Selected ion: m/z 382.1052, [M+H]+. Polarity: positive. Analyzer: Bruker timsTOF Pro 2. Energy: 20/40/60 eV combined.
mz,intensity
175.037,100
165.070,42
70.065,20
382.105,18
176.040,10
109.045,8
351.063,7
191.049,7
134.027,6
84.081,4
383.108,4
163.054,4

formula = C14H18F3N3O4S
fragments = 351.063 C13H14F3N2O4S+, 175.037 C8H6F3O+, 134.027 C4H8NO2S+, 70.065 C4H8N+
diagnostic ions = 70.065 = pyrrolinium (proline/pyrrolidine immonium)
groups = sulfonamide; urea; benzene ring; pyrrolidine; trifluoromethyl
smiles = CNS(=O)(=O)C1CCN(C(=O)NCc2ccc(OC(F)(F)F)cc2)C1
